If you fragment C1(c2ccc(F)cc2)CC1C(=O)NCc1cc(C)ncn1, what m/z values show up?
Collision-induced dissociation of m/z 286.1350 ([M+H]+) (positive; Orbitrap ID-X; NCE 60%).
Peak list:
53.0386:5 80.0494:16 94.0525:5 95.0604:21 97.0760:9 107.0603:11
108.0682:4 109.0448:26 115.0543:83 122.0713:8 123.0791:58 124.0870:28
125.0386:8 133.0449:31 135.0605:94 143.0492:5 145.0450:19 162.0475:3
163.0554:100 173.0511:95
